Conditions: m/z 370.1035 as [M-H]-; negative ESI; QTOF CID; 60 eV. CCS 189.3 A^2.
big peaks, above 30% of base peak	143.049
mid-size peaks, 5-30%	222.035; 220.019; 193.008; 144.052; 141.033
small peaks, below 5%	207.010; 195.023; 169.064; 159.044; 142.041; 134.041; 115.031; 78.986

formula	C19H18FN3O2S
smiles	c1cc(S(C)(=O)=O)cc2c(NC3CCCc4cc(F)ccc43)ncnc12
name	N-(6-fluoro-1,2,3,4-tetrahydronaphthalen-1-yl)-6-methanesulfonylquinazolin-4-amine
